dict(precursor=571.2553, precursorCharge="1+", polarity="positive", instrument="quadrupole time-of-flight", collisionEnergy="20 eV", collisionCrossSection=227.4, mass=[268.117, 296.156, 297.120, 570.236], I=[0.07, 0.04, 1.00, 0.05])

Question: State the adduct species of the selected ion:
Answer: [2M+Na]+
Question: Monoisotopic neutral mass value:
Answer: 274.1317
Question: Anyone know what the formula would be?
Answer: C15H18N2O3
Question: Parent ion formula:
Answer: C30H36N4NaO6+
